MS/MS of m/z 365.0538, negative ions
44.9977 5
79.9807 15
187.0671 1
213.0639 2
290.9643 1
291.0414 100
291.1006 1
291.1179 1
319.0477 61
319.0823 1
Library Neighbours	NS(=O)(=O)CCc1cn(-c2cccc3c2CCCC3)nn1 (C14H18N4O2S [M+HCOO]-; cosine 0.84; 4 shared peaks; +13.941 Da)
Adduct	[M+HCOO]-
Candidate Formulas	C11H11F3N4O2S (+0.4 ppm), C14H13FN4S2 (-3.0 ppm), C8H12F4N4O3S (-3.2 ppm), C8H18ClFN4O2S2 (+3.8 ppm), C8H19Cl2N4O3P (-5.0 ppm); 44 CHNOPSFCl formulas within 5 ppm
Formula	C11H11F3N4O2S
Fragments	319.0477 C11H10F3N4O2S-, 79.9807 H2NO2S-
Smiles	c1cccc(-n2cc(CCS(N)(=O)=O)nn2)c1C(F)(F)F
Instrument	Orbitrap ID-X
Collision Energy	NCE 15
